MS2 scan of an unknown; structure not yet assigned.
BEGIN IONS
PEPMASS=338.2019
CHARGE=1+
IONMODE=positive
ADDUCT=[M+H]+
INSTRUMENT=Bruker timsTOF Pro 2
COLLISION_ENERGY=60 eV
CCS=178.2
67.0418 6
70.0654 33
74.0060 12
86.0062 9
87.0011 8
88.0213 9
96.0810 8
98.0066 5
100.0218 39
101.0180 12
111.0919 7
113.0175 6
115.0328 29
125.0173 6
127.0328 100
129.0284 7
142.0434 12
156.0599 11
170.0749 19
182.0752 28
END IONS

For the [M+H]+ case the neutral comes to 338.2019 - 1.0073 = 337.1946 Da.
23 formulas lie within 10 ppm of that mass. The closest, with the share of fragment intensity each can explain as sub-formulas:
C13H28FN5O2S -0.4 ppm, 91%
C14H32N3O2PS -2.0 ppm, 86%
C16H27N5OS +2.9 ppm, 95%
C15H29ClFN3O2 +4.1 ppm, 59%
Scoring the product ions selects C16H27N5OS (mass error +2.9 ppm, RDBE 6).
Explained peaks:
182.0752 C8H12N3S+, loss of C8H16N2O
170.0749 C7H12N3S+, loss of C9H16N2O
142.0434 C5H8N3S+, loss of C11H20N2O
127.0328 C5H7N2S+, loss of C11H21N3O
115.0328 C4H7N2S+, loss of C12H21N3O
101.0180 C3H5N2S+, loss of C13H23N3O
70.0654 C4H8N+, loss of C12H20N4OS
Q: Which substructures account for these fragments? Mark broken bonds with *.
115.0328 *c1nc(CC)ns1
101.0180 *Cc1nsc(*)n1
70.0654 *N(*)CC1CC1
All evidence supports C16H27N5OS with the connectivity CCc1nsc(N2CCCN(CC(=O)N(C)CC3CC3)CC2)n1.
